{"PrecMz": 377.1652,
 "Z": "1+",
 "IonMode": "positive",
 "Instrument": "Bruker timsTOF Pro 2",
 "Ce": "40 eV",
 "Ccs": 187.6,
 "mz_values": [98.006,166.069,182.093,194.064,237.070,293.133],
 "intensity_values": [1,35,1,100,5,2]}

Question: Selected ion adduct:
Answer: [M+H]+
Question: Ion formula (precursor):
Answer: C18H25N4O3S+
Question: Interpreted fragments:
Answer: 237.070 C11H13N2O2S+, 194.064 C10H12NOS+, 166.069 C9H12NS+
Question: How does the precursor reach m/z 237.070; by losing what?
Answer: C7H12N2O
Question: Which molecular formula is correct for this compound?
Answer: C18H24N4O3S
Question: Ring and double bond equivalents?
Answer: 9
Question: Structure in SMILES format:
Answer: COC1CC(c2nnc(C)o2)N(C(=O)c2sc(C3CCCC3)nc2C)C1
